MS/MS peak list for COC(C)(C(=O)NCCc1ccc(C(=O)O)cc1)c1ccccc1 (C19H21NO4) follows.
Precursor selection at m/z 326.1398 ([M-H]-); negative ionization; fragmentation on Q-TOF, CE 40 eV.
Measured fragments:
mz;Relative;annotation
91.0567;25;C7H7-
103.0560;39;C8H7-
119.0500;73;C8H7O-
131.0370;430;
144.0481;37;C9H6NO-
146.0611;999;C9H8NO-
